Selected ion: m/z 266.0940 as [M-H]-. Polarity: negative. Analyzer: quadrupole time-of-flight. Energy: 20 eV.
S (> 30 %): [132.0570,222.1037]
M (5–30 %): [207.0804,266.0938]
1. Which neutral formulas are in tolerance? C9H19Cl2N5 (-1.8 ppm), C15H13N3O2 (+1.9 ppm), C10H14ClN7 (+5.1 ppm); 19 CHNOPSFCl formulas within 10 ppm
2. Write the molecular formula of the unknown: C15H13N3O2
3. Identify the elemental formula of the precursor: C15H12N3O2-
4. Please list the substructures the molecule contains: carboxylic acid; nitrile; benzene ring; pyridine
5. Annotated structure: CN(Cc1ccc(C(=O)O)cc1)c1ccc(C#N)cn1
